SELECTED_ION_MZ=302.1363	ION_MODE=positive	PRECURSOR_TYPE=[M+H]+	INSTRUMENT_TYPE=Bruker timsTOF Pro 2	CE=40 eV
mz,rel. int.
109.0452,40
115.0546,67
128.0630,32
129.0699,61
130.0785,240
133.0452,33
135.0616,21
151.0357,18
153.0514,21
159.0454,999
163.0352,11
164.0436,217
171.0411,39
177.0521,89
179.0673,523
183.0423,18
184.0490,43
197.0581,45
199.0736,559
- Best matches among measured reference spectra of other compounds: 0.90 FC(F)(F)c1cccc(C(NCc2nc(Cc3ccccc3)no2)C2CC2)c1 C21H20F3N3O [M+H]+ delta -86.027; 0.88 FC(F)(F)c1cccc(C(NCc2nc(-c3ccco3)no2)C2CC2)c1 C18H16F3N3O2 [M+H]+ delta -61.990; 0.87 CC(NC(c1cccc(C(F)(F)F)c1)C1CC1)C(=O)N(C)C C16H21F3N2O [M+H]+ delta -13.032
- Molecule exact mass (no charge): 301.1290
- What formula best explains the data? C15H18F3NO2
- Product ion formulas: 199.0736 C11H10F3+, 197.0581 C11H8F3+, 184.0490 C10H7F3+, 164.0436 C10H6F2+, 129.0699 C10H9+
- SMILES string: C(F)(F)(F)c1cccc(C(NC(=O)C(C)OC)C2CC2)c1
- Annotated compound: N-[(R)-cyclopropyl[3-(trifluoromethyl)phenyl]methyl]-2-methoxypropanamide
